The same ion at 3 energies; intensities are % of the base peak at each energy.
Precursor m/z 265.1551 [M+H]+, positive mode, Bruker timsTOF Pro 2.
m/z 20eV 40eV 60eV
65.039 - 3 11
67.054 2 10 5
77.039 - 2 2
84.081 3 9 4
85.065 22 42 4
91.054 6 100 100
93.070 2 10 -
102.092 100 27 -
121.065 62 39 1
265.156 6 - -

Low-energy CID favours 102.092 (C5H12NO+), whereas high-energy CID favours 91.054 (C7H7+).
Question: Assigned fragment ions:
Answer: 121.065 C8H9O+; 102.092 C5H12NO+; 93.070 C7H9+; 91.054 C7H7+; 85.065 C5H9O+; 67.054 C5H7+; 65.039 C5H5+
Question: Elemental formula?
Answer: C14H20N2O3
Question: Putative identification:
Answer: 1-[(2-methoxyphenyl)methyl]-3-[(oxolan-2-yl)methyl]urea
Question: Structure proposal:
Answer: C(=O)(NCc1ccccc1OC)NCC1CCCO1
